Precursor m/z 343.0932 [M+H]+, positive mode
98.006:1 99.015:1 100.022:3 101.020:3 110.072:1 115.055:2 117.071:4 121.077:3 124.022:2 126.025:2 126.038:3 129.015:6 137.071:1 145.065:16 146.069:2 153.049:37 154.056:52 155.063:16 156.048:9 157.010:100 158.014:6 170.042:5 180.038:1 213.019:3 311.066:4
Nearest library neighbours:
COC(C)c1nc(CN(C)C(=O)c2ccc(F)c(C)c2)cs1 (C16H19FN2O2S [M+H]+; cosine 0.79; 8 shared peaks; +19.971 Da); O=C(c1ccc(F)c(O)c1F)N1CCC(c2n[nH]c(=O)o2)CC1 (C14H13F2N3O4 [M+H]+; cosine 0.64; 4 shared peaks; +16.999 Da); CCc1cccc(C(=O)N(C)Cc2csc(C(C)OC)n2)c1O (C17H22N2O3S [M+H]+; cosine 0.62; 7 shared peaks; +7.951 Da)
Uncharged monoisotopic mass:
342.0850
Formulas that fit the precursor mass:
C17H14N2O6 (+2.2 ppm), C15H16F2N2O3S (+2.8 ppm), C15H19FN2O2S2 (-3.7 ppm); 105 CHNOPSFCl formulas within 10 ppm
So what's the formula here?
C15H16F2N2O3S
Fragmentation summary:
311.066 C14H13F2N2O2S+, 170.042 C8H6F2NO+, 157.010 C7H3F2O2+, 154.056 C7H10N2S+, 153.049 C7H9N2S+, 129.015 C6H3F2O+, 101.020 C5H3F2+
Putative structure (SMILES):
COC(C)c1nc(CN(C)C(=O)c2cc(F)c(O)c(F)c2)cs1
Instrument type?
Bruker timsTOF Pro 2
CE:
40 eV
CCS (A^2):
177.8
